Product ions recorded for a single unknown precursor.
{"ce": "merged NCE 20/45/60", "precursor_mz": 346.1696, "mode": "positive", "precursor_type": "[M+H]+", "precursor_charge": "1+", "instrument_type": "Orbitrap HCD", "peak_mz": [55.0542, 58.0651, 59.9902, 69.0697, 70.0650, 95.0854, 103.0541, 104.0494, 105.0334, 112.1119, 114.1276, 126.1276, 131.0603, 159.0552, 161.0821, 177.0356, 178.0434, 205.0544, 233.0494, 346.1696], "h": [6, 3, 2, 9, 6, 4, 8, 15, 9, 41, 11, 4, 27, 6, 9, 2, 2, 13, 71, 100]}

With [M+H]+ as the ion type, we get M = 346.1696 - 1.0073 = 345.1623.
How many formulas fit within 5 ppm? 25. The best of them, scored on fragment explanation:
C17H23N5OS 0.0 ppm, 100%
C11H22F3N5O4 -0.2 ppm, 69%
C17H29ClNO2P -0.3 ppm, 81%
C12H26F2N3O4P -1.7 ppm, 69%
Unlike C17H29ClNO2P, C17H23N5OS can explain m/z 161.0821, namely as C8H9N4+.
Formula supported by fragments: C17H23N5OS, 0.0 ppm, RDBE 9.
Fragment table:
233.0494 C10H9N4OS+, loss of C7H15N
205.0544 C9H9N4S+, loss of C8H15NO
161.0821 C8H9N4+, loss of C9H15NOS
114.1276 C7H16N+, loss of C10H8N4OS
112.1119 C7H14N+, loss of C10H10N4OS
105.0334 C7H5O+, loss of C10H19N5S
104.0494 C7H6N+, loss of C10H18N4OS
70.0650 C4H8N+, loss of C13H16N4OS
69.0697 C5H9+, loss of C12H15N5OS
Portions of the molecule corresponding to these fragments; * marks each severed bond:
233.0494 *C(=O)CSc1nnc(-c2ccccc2)n1N
205.0544 *CSc1nnc(-c2ccccc2)n1N
161.0821 *c1nnc(-c2ccccc2)n1N
114.1276 *N1C(C)CCCC1C
Annotation: CC1CCCC(C)N1C(=O)CSc1nnc(-c2ccccc2)n1N, C17H23N5OS
